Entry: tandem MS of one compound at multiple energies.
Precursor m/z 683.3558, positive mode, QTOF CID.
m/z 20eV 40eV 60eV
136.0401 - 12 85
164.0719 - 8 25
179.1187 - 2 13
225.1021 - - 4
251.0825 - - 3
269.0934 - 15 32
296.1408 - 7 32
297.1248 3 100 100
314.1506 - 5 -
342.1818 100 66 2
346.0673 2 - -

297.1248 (C17H17N2O3+) becomes the base peak at high energy, while 342.1818 (C19H24N3O3+) holds that role at low energy.
ADDUCT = [2M+H]+
FRAGMENTS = 342.1818 C19H24N3O3+; 297.1248 C17H17N2O3+; 296.1408 C17H18N3O2+; 269.0934 C15H13N2O3+; 179.1187 C10H15N2O+; 164.0719 C9H10NO2+; 136.0401 C7H6NO2+
FORMULA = C19H23N3O3
SMILES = CCNC(=O)c1ccc(C)c(NC(=O)c2ccc(C)nc2OCC)c1
NAME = 2-ethoxy-N-[5-(ethylcarbamoyl)-2-methylphenyl]-6-methylpyridine-3-carboxamide
